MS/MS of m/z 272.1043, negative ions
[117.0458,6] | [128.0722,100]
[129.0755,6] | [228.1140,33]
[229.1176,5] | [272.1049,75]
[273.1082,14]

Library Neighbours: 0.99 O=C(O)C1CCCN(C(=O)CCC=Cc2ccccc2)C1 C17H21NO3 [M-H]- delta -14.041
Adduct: [M-H]-
Candidate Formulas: C14H15N3O3 (+0.9 ppm), C8H21Cl2N5O (-2.7 ppm), C9H15F4N3O2 (+5.6 ppm), C14H15F4N (-9.1 ppm); 25 CHNOPSFCl formulas within 10 ppm
Formula: C14H15N3O3
Neutral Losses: CO2 (carbon dioxide) to 228.1140
Smiles: OC(=O)C1CCCN(C(=O)c2c[nH]c3ncccc23)C1
Instrument: Bruker timsTOF Pro 2
Collision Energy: 20 eV
Ccs: 165.0
